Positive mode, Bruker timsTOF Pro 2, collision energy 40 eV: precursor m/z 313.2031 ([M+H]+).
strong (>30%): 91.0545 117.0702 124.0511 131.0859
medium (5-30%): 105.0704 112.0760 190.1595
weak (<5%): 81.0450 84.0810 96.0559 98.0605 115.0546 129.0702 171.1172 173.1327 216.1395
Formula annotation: C18H24N4O. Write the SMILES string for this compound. O=C(Nc1cnn(C)c1)N1CCCCC1CCc1ccccc1.
